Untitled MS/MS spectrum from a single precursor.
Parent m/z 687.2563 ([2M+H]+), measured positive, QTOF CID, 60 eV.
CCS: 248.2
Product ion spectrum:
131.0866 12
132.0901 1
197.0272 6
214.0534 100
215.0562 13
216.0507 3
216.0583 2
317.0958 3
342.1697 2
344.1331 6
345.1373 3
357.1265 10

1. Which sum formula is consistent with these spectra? C19H21NO3S
2. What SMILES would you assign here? Cc1ccc(C(=O)NC2(C)Cc3ccccc3C2)cc1S(C)(=O)=O
